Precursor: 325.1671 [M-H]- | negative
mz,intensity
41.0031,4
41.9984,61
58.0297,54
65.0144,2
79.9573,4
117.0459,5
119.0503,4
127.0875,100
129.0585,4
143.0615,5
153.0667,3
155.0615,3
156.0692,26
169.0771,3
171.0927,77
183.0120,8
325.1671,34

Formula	C18H22N4O2
Fragments	171.0927 C11H11N2-; 156.0692 C10H8N2-; 143.0615 C9H7N2-; 129.0585 C9H7N-; 127.0875 C6H11N2O-; 58.0297 C2H4NO-; 41.9984 CNO-; 41.0031 C2HO-
Name	N1-(2-ethylquinolin-4-yl)piperidine-1,3-dicarboxamide
Smiles	CCc1cc(NC(=O)N2CCCC(C(N)=O)C2)c2ccccc2n1
Instrument	Orbitrap ID-X, MSn scans merged into one pseudo-MS2
Collision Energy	stepped or merged NCE 20/30/40/45/60
